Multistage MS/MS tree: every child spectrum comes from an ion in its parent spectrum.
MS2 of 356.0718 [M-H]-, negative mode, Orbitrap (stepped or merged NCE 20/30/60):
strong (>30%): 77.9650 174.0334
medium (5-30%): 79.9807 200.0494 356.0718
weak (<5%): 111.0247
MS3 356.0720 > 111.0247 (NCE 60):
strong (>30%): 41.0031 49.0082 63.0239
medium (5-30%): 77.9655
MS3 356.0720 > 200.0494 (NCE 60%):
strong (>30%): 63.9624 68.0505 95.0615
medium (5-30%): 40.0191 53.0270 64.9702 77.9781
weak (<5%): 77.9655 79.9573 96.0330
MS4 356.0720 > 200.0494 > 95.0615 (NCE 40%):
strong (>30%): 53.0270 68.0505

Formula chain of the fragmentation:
C14H15FN3O5S- -(C8H11N3O4S)-> C6H4FO-
C14H15FN3O5S- -(C7H5FO3)-> C7H10N3O2S- -(C2H3NO2S)-> C5H7N2-
Candidate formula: C14H16FN3O5S. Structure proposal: O=S(=O)(NCC(Oc1ccc(F)cc1)C(=O)O)c1c(C)cnn1C.
